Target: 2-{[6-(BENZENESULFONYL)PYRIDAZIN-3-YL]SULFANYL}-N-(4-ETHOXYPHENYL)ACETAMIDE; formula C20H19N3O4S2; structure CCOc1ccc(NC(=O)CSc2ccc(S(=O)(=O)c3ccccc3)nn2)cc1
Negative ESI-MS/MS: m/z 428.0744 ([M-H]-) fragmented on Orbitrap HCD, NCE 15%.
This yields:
peak_mz = 141.0012, 265.0110, 354.0924
height = 15, 100, 10
